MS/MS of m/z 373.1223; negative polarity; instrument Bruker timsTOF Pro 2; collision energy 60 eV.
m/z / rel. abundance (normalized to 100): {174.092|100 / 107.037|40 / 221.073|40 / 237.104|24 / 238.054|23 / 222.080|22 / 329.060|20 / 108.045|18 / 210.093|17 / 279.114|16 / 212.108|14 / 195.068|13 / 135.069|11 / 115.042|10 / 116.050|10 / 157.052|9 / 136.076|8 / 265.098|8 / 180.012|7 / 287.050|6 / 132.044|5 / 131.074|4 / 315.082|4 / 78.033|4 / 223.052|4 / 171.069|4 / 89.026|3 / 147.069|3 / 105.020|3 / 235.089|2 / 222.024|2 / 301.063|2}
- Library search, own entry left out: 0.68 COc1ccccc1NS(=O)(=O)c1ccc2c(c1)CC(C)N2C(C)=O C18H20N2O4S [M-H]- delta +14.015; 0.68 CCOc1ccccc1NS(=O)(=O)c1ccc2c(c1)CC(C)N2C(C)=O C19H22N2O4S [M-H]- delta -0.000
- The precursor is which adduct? [M-H]-
- Identify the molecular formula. C19H22N2O4S
- State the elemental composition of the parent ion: C19H21N2O4S-
- How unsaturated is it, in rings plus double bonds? 10
- Identify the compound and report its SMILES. CCOc1cccc(NS(=O)(=O)c2ccc3c(c2)CC(C)N3C(C)=O)c1
- Compound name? 1-acetyl-N-(3-ethoxyphenyl)-2-methyl-2,3-dihydro-1H-indole-5-sulfonamide
